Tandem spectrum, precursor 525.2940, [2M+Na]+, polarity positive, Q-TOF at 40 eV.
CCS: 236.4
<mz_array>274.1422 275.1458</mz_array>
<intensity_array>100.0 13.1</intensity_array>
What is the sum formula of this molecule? C14H21NO3
Main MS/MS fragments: 274.1422 C14H21NNaO3+
